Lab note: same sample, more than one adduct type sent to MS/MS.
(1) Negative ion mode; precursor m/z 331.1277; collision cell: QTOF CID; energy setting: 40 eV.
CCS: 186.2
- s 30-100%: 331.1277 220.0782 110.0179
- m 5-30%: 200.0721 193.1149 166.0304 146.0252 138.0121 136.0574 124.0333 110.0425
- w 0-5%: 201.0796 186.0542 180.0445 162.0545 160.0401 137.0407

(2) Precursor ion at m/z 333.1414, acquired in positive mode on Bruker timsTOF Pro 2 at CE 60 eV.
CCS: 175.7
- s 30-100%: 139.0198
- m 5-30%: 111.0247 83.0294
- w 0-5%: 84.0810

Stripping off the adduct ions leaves 332.1350 from 331.1277 as [M-H]-, 332.1341 from 333.1414 as [M+H]+.
formula: C18H18F2N2O2
fragments: from the [M+H]+ precursor, 139.0198 C7H4FO2+, 84.0810 C5H10N+, 83.0294 C5H4F+
smiles: O=C(c1ccc(O)cc1F)N1CCC(Nc2ccc(F)cc2)CC1
